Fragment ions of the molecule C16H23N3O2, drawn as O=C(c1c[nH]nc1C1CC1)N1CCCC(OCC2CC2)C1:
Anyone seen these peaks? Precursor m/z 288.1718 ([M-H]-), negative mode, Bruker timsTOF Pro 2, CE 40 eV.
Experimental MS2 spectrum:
216.114[100]
133.041[47]
288.170[30]
234.126[13]
162.068[12]
188.082[10]
107.062[10]
149.070[7]
134.050[4]
